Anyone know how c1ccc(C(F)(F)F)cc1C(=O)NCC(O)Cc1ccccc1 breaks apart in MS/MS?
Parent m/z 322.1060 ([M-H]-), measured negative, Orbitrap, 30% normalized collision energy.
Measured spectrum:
above 30% of base peak: 230.0423
5-30%: 84.0084 [C3H2NO2-],91.0545,304.0943 [C17H13F3NO-]
below 5%: 145.0265 [C7H4F3-],201.0160,202.0471
